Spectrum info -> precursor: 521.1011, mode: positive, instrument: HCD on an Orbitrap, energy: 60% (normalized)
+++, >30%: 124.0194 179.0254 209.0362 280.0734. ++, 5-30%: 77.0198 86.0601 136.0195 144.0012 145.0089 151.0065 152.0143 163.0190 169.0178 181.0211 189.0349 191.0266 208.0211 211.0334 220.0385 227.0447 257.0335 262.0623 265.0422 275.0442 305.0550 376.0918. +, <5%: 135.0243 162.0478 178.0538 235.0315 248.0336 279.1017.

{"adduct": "[M+H]+", "formula": "C21H18ClF5N4O4", "groups": "amide; alcohol; benzene ring; trifluoromethyl; aryl fluoride; aryl chloride", "smiles": "CCn1c(CO)nn(-c2cc(OC(C)C(F)(F)F)c(C(=O)Nc3c(F)cccc3Cl)cc2F)c1=O"}
